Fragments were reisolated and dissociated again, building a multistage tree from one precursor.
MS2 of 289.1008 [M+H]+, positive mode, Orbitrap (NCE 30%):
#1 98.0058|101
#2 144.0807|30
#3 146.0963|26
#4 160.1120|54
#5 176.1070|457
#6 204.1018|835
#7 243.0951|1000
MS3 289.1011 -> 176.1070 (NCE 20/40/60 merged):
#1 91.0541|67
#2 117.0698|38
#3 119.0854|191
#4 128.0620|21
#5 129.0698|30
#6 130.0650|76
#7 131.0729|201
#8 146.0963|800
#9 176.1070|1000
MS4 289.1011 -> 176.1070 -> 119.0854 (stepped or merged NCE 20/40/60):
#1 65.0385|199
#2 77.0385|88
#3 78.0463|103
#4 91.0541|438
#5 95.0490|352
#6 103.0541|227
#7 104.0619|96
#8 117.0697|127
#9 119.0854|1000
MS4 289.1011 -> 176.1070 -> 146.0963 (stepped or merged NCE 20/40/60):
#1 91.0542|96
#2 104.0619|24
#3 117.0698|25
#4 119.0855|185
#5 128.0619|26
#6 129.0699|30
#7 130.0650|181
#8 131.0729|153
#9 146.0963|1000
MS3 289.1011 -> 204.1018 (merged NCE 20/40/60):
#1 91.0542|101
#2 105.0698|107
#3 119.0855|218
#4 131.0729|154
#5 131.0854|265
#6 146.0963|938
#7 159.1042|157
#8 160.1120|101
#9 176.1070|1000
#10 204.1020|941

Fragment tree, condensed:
C15H17N2O2S+ -(C4H3NOS)-> C11H14NO+ -(C2H3NO)-> C9H11+
C15H17N2O2S+ -(C4H3NOS)-> C11H14NO+ -(CH2O)-> C10H12N+
C15H17N2O2S+ -(C3H3NS)-> C12H14NO2+
1. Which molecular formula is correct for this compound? C15H16N2O2S
2. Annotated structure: Cc1cccc2c1CCN(Cc1nccs1)C2C(=O)O
